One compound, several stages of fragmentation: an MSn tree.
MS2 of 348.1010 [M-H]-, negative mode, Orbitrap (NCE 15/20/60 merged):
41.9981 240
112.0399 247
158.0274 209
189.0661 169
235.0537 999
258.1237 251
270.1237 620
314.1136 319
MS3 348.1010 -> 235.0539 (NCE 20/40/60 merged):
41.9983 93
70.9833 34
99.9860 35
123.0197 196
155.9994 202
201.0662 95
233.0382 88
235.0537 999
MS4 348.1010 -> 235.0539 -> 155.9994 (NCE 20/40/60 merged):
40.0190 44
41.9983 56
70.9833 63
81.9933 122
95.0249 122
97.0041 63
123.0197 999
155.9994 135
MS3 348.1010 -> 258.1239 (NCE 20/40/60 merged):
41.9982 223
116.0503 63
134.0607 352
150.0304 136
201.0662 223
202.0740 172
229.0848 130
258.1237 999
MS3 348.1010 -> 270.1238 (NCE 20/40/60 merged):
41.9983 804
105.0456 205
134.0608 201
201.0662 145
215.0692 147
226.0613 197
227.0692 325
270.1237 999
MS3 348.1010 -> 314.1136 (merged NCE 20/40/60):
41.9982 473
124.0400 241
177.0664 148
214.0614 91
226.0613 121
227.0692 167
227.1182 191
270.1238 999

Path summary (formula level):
C16H18N3O4S- -(C5H7NO2)-> C11H11N2O2S- -(C6H7)-> C5H4N2O2S-
C16H18N3O4S- -(C2H2O2S)-> C14H16N3O2-
C16H18N3O4S- -(CH2O2S)-> C15H16N3O2-
C16H18N3O4S- -(H2S)-> C16H16N3O4-
formula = C16H19N3O4S
name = cephradine
smiles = CC1=C(C(=O)O)N2C(=O)C(NC(=O)C(N)C3=CCC=CC3)C2SC1
